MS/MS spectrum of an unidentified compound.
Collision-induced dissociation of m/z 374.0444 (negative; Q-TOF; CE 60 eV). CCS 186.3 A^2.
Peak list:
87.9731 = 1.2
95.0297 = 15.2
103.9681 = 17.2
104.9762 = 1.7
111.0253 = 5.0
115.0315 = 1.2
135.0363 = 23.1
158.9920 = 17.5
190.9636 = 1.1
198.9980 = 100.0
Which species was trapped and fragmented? [M-H]-
Calc. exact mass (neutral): 375.0511
Precursor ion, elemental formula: C17H13FN3O2S2-
Q: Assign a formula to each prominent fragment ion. 158.9920 C6H4FO2S-, 95.0297 C6H4F-
Ion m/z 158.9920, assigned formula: C6H4FO2S-
Determine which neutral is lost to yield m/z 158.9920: C11H9N3S
Proposed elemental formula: C17H14FN3O2S2
RDB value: 12
Please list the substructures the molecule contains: sulfonamide, benzene ring, aryl fluoride
Suggested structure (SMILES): O=S(=O)(Nc1nnc(C2(c3ccccc3)CC2)s1)c1ccc(F)cc1
